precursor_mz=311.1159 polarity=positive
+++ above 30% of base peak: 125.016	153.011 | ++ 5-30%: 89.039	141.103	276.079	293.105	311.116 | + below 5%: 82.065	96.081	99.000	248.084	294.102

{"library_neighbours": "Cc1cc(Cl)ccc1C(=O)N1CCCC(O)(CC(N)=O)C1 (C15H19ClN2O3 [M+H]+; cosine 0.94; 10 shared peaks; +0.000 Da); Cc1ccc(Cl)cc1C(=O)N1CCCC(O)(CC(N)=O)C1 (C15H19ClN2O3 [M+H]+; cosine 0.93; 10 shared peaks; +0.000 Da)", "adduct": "[M+H]+", "neutral_mass": "310.1084", "formula": "C15H19ClN2O3", "precursor_ion": "C15H20ClN2O3+", "smiles": "c1ccc(Cl)c(C)c1C(=O)N1CCCC(O)(CC(N)=O)C1", "instrument": "Bruker timsTOF Pro 2", "collision_energy": "stepped 20/40/60 eV", "ccs": "167.7"}
